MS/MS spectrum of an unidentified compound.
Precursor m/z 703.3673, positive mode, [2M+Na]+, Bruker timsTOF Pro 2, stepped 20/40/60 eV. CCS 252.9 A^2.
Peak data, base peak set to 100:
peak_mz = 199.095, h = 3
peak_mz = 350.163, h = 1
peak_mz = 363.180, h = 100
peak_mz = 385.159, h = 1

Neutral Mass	340.1899
Precursor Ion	C38H48N8NaO4+
Fragments	363.180 C19H24N4NaO2+
Formula	C19H24N4O2
Rdbe	10
Groups	amide, benzene ring
Smiles	Cc1cccc(OCC(=O)N2CCCN(c3cccnn3)CC2)c1C
